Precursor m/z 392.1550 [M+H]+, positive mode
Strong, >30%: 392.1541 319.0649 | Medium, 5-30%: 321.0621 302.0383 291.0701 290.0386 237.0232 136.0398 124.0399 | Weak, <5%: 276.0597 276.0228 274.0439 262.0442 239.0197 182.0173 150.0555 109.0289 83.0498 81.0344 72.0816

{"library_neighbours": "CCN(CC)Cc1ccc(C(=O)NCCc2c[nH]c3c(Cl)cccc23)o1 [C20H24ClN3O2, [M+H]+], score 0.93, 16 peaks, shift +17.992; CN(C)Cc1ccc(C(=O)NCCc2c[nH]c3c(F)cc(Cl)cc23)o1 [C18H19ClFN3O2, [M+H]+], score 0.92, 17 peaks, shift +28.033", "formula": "C20H23ClFN3O2", "fragments": "319.0649 C16H13ClFN2O2+, 302.0383 C16H10ClFNO2+, 291.0701 C15H13ClFN2O+, 290.0386 C15H10ClFNO2+, 237.0232 C11H7ClFN2O+", "rdbe": "10", "smiles": "C(CNC(=O)c1ccc(CN(CC)CC)o1)c1c[nH]c2cc(F)c(Cl)cc12", "instrument": "Bruker timsTOF Pro 2", "collision_energy": "20 eV", "ccs": "183.5"}
